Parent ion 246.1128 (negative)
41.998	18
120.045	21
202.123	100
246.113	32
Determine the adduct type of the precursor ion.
[M-H]-
Neutral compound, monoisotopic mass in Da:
247.1208
Molecular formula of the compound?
C14H17NO3
Determine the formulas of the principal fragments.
202.123 C13H16NO-, 120.045 C7H6NO-, 41.998 CNO-
Substructure-indicative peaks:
41.998 = cyanate
Compound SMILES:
c1(C(=O)N2CCCC(C)(C(=O)O)C2)ccccc1
Compound:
1-benzoyl-3-methylpiperidine-3-carboxylic acid
Instrument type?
Orbitrap ID-X, MSn scans merged into one pseudo-MS2
Collision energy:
merged NCE 20/30/40/60
